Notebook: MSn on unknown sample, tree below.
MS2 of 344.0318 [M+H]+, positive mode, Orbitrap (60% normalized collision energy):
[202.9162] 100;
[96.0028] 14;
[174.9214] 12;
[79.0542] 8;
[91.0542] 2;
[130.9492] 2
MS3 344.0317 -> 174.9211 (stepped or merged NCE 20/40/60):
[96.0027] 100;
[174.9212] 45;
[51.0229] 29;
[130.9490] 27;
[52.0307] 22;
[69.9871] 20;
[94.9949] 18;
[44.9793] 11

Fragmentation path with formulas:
C14H19BrNO2S+ -(C9H15NO2)-> C5H4BrS+
FORMULA: C14H18BrNO2S
SMILES: Cc1cc(C(=O)N2CCC3(CO)CCCC23)c(Br)s1
